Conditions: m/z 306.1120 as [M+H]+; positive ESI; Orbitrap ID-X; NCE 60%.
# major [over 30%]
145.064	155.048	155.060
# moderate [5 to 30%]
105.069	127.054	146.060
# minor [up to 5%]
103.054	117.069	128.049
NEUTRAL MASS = 305.1052
PRECURSOR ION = C19H16NO3+
FRAGMENTS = 155.048 C11H7O+; 145.064 C10H9O+; 127.054 C10H7+
FORMULA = C19H15NO3
RDBE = 13
GROUPS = ester, amide, benzene ring
SMILES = CC(=O)Nc1ccc(OC(=O)c2cccc3ccccc23)cc1
